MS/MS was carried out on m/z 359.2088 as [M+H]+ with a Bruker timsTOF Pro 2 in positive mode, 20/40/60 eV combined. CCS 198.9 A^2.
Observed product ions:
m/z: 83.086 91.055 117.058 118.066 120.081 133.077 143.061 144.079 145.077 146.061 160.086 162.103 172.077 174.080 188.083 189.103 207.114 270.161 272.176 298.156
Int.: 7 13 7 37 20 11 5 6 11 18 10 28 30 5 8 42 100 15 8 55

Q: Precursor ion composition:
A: C19H27N4O3+
Q: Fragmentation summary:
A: 298.156 C17H20N3O2+; 207.114 C11H15N2O2+; 189.103 C11H13N2O+; 172.077 C11H10NO+; 162.103 C9H12N3+; 146.061 C9H8NO+; 120.081 C8H10N+; 118.066 C8H8N+
Q: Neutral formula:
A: C19H26N4O3
Q: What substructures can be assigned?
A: amide; alcohol; aniline nitrogen; benzene ring
Q: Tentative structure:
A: Cc1c(NCc2noc(C3CCCCC3)n2)cccc1C(=O)NCCO
